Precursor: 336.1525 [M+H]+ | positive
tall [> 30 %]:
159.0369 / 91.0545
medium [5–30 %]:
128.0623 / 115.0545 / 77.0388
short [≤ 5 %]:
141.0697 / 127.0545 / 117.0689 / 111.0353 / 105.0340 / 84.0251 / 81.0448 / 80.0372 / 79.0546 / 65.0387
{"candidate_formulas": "C17H19F2N3O2 (+2.1 ppm), C15H24F2NO3P (-2.9 ppm), C14H23ClF5N (+3.9 ppm), C13H26N3O3PS (+5.9 ppm); 45 CHNOPSFCl formulas within 10 ppm", "formula": "C17H19F2N3O2", "precursor_ion": "C17H20F2N3O2+", "fragments": "159.0369 C6H5F2N2O+, 128.0623 C5H7FN3+, 115.0545 C9H7+, 91.0545 C7H7+, 77.0388 C6H5+", "name": "5-(difluoromethyl)-1-methyl-N-[(1r,3r)-3-(hydroxymethyl)-3-phenylcyclobutyl]-1H-pyrazole-3-carboxamide", "smiles": "Cn1nc(C(=O)NC2CC(CO)(c3ccccc3)C2)cc1C(F)F", "instrument": "Bruker timsTOF Pro 2", "collision_energy": "60 eV", "ccs": "177.1"}
